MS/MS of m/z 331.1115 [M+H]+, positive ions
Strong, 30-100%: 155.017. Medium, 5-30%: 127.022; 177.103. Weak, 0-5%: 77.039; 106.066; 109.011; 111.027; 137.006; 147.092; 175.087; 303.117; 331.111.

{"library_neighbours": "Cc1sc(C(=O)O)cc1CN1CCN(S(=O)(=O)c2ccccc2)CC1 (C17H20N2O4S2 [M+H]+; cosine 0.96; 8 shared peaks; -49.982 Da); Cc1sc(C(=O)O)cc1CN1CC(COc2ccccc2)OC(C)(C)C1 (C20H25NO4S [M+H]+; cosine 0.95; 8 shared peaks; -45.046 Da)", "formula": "C17H18N2O3S", "diagnostic_ions": "77.039 = phenyl", "smiles": "Cc1sc(C(=O)O)cc1CN1CCNC(=O)C1c1ccccc1", "instrument": "Bruker timsTOF Pro 2", "collision_energy": "stepped 20/40/60 eV", "ccs": "178.6"}
